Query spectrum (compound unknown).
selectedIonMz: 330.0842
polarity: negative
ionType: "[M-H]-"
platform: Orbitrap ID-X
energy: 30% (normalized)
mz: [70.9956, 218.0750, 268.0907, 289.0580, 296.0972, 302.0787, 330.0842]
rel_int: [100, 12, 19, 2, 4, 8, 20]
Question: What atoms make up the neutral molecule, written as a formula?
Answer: C15H17N5S2
Question: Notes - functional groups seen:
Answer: thiophene, pyrimidine
Question: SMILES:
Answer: Cc1nnsc1CNc1ncnc2sc3c(c12)CCC(C)C3
